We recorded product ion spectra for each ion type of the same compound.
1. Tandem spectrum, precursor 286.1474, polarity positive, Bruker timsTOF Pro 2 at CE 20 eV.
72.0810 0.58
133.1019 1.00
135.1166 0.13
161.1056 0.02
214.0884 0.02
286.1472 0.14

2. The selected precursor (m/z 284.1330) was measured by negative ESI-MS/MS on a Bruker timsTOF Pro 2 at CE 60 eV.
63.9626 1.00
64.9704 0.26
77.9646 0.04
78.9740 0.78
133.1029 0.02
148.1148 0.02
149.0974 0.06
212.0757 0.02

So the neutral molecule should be 285.1401 from 286.1474 as [M+H]+; 285.1403 from 284.1330 as [M-H]-.
Q: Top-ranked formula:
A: C14H23NO3S
Q: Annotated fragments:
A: from the [M+H]+ precursor, 135.1166 C10H15+; 133.1019 C10H13+; 72.0810 C4H10N+
Q: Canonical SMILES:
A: CCC(CO)NS(=O)(=O)c1c(C)c(C)cc(C)c1C
